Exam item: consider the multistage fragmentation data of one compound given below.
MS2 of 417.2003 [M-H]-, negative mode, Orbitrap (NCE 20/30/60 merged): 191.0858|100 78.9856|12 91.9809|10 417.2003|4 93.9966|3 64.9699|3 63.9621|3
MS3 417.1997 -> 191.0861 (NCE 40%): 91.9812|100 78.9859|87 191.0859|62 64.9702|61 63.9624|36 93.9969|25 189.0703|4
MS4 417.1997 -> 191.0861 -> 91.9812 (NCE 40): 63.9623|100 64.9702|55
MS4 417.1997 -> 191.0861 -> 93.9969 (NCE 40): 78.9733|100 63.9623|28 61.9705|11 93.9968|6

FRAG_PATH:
C18H33N4O3S2- -(C11H18N2OS)-> C7H15N2O2S- -(C6H13N)-> CH2NO2S-
C18H33N4O3S2- -(C11H18N2OS)-> C7H15N2O2S- -(C6H11N)-> CH4NO2S-
What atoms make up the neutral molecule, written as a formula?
C18H34N4O3S2
SMILES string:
CS(=O)(=O)NCC1CCCCN1C(=O)NCC1(N2CCSCC2)CCCC1
